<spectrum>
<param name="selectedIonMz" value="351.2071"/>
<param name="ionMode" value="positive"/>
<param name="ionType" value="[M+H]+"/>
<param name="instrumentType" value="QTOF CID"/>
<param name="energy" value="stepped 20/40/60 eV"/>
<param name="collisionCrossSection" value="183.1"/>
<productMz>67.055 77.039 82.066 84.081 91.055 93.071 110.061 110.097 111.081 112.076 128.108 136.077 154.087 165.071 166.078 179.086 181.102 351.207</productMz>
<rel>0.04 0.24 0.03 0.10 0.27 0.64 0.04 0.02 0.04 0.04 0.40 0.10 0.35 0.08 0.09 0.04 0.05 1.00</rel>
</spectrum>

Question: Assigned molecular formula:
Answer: C22H26N2O2
Question: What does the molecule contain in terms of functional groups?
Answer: alcohol; urea; benzene ring; piperidine; pyrrolidine
Question: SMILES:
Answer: O=C(NCCc1cccc(-c2ccccc2)c1)N1C2CCC1CC(O)C2
